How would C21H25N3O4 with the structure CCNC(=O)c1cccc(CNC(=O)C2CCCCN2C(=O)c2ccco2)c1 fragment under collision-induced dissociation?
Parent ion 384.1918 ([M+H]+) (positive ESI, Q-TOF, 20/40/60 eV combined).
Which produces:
1) 178.0870, int 100 C10H12NO2+
2) 95.0132, int 90 C5H3O2+
3) 206.0820, int 75 C11H12NO3+
CCS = 188.4
